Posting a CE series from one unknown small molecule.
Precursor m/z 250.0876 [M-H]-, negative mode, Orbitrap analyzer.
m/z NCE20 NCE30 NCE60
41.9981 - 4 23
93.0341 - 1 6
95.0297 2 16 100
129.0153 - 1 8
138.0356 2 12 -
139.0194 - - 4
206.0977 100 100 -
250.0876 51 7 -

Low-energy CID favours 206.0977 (C12H13FNO-), whereas high-energy CID favours 95.0297 (C6H4F-).
fragments	206.0977 C12H13FNO-; 138.0356 C7H5FNO-; 95.0297 C6H4F-; 41.9981 CNO-
formula	C13H14FNO3
smiles	C1CCN(C(=O)c2ccc(F)cc2)CC1C(=O)O
